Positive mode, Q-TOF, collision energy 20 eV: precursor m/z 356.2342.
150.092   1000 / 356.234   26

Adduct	[M+H]+
Candidate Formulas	C14H29N9S (+0.7 ppm), C21H29N3O2 (+2.7 ppm), C15H31F2N3O4 (-3.8 ppm), C26H29N (-8.7 ppm); 30 CHNOPSFCl formulas within 10 ppm
Formula	C21H29N3O2
Fragments	150.092 C9H12NO+
Rdbe	9
Smiles	CCN1CC(CN(C)C(=O)c2cc(C)n(CC)c2C)Oc2ccccc21
